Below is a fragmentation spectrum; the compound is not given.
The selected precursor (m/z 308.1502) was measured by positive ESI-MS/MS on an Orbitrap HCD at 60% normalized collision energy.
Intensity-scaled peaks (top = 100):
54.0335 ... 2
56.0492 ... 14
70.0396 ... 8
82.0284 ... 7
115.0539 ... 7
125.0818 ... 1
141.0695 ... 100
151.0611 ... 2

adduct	[M+H]+
formula	C17H17N5O
smiles	O=C(NCc1cccc2ccccc12)N1CC(n2nccn2)C1
